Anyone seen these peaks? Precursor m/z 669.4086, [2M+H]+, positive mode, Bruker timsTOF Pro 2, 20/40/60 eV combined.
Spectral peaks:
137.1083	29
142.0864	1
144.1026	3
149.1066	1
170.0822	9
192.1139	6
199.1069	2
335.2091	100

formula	C17H26N4O3
smiles	CC1CC(C(=O)O)CN(C(=O)NCc2c(C3CCC3)cnn2C)C1
